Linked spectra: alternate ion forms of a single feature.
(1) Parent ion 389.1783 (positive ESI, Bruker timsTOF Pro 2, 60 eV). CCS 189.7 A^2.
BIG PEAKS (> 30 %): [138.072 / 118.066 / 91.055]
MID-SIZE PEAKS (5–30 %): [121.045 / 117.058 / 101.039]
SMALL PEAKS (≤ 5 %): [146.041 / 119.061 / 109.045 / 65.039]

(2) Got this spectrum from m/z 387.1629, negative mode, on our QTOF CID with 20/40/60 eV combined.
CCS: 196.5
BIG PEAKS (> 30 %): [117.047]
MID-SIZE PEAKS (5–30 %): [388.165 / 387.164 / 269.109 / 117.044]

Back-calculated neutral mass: 388.1710 from 389.1783 as [M+H]+, 388.1702 from 387.1629 as [M-H]-.
FORMULA	C23H21FN4O
FRAGMENTS	from the [M+H]+ precursor, 138.072 C8H9FN+; 121.045 C8H6F+; 101.039 C8H5+
SMILES	Fc1ccc(C(Cn2cnc3ccccc32)NC(=O)NCc2ccccc2)cc1
